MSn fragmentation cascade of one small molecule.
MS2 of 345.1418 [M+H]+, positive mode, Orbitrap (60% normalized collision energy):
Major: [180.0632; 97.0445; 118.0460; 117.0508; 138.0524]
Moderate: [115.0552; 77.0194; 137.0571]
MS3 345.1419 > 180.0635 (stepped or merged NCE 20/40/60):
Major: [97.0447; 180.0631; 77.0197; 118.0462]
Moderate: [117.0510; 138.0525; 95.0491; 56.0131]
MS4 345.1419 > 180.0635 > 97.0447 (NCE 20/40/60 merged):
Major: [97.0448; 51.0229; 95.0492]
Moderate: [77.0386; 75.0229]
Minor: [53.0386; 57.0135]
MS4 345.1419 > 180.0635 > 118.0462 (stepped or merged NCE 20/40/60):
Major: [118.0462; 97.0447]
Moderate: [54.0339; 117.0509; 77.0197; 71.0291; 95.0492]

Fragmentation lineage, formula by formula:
C16H20F3N2O3+ -(C9H11NO2)-> C7H9F3NO+ -(CH3F2NO)-> C6H6F+
C16H20F3N2O3+ -(C9H11NO2)-> C7H9F3NO+ -(C2H3FO)-> C5H6F2N+
FORMULA: C16H19F3N2O3
SMILES: C1CN(C(=O)NCC(C(=O)O)c2ccccc2)CCC1C(F)(F)F
